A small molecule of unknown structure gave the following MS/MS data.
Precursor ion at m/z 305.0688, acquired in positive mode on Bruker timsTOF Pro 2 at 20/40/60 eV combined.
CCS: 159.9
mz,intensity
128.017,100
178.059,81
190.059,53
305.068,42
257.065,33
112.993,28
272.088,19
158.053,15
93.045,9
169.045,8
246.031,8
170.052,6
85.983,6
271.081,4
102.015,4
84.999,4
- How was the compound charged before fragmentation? [M+H]+
- Neutral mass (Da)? 304.0606
- Composition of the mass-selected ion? C11H12F3N4OS+
- Fragment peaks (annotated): 190.059 C7H7F3N3+; 178.059 C6H7F3N3+; 158.053 C6H6F2N3+; 128.017 C5H6NOS+; 93.045 C5H5N2+
- Formula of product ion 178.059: C6H7F3N3+
- The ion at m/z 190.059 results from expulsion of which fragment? C4H5NOS
- Provide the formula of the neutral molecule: C11H11F3N4OS
- IHD? 7
- Substructures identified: methoxy, pyrimidine, trifluoromethyl
- Give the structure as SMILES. n1ccc(C(F)(F)F)nc1N(C)Cc1cc(OC)ns1
- What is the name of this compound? N-[(3-methoxy-1,2-thiazol-5-yl)methyl]-N-methyl-4-(trifluoromethyl)pyrimidin-2-amine
